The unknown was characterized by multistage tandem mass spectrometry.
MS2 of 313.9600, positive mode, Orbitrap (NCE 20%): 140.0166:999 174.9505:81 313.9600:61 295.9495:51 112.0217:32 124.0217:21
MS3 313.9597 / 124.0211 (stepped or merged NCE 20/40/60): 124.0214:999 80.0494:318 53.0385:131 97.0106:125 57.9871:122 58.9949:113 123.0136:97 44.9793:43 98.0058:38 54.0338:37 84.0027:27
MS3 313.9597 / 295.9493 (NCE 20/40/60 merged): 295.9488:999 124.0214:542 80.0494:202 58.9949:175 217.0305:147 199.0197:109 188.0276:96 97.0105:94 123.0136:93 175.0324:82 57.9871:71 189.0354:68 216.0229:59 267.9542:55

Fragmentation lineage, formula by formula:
C10H9BrN3O2S+, minus C4H3BrN2O2 gives C6H6NS+
C10H9BrN3O2S+, minus H2O gives C10H7BrN3OS+
- What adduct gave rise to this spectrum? [M+H]+
- From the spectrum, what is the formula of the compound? C10H8BrN3O2S
- Best-matching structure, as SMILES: Brc1cnc(OC2(c3nccs3)COC2)nc1
